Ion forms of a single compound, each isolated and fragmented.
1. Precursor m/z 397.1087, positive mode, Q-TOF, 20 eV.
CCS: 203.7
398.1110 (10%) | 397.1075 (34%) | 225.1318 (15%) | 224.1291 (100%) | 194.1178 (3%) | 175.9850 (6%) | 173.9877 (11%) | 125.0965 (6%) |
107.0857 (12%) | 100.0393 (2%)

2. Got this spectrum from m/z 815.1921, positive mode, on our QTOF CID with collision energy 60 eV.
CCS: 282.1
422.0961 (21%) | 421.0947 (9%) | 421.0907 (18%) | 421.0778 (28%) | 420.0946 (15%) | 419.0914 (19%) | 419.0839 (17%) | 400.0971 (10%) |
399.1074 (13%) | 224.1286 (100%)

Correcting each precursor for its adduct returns 396.1014 from 397.1087 as [M+H]+; 396.1014 from 815.1921 as [2M+Na]+.
Q: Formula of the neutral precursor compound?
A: C19H22Cl2N2O3
Q: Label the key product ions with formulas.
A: from the [2M+Na]+ precursor, 224.1286 C12H18NO3+
Q: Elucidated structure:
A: C1C(C2CCOCC2)CN1C(=O)C1CC(=O)N(c2cc(Cl)cc(Cl)c2)C1
